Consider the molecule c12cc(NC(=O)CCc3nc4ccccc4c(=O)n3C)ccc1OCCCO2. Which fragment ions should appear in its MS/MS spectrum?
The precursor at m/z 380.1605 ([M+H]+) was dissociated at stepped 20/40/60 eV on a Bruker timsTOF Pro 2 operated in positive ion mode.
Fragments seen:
Tall (30-100%) at m/z 215.082.
Medium (5-30%) at m/z 132.045 187.087 380.161.
Ion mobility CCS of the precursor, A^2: 196.7
